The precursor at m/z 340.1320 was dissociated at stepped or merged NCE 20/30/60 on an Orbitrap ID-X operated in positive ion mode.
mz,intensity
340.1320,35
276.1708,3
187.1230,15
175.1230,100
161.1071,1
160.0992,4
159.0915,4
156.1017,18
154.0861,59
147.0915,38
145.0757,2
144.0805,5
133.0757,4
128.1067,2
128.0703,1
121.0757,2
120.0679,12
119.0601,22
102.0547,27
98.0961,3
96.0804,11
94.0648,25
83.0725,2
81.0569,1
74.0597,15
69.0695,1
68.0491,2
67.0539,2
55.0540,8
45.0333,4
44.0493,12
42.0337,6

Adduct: [M+H]+
Neutral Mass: 339.1253
Precursor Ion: C15H22N3O4S+
Fragments: 175.1230 C11H15N2+; 156.1017 C8H14NO2+; 154.0861 C8H12NO2+; 147.0915 C9H11N2+; 119.0601 C7H7N2+; 102.0547 C4H8NO2+; 94.0648 C6H8N+; 74.0597 C3H8NO+
Formula: C15H21N3O4S
Rdbe: 7
Groups: ester; methoxy; tertiary amine; aniline nitrogen; sulfonamide; benzene ring; piperidine
Smiles: c1cccc2c1N(C1CCN(CC(=O)OC)CC1)S(=O)(=O)N2C
